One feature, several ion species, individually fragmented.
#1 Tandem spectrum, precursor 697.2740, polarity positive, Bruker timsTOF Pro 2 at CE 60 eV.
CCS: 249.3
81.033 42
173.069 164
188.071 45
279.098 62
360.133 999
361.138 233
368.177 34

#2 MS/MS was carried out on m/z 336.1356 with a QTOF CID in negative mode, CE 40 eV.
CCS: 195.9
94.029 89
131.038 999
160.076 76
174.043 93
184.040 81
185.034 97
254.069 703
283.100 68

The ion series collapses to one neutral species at 337.1424 from 697.2740 as [2M+Na]+; 337.1429 from 336.1356 as [M-H]-.
State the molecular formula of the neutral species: C19H19N3O3
Which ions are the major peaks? from the [2M+Na]+ precursor, 360.133 C19H19N3NaO3+; 188.071 C11H10NO2+; 173.069 C8H10N2NaO+; 81.033 C5H5O+
Putative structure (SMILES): CCOc1ccc2cc(C(=O)N(CCC#N)Cc3ccco3)[nH]c2c1
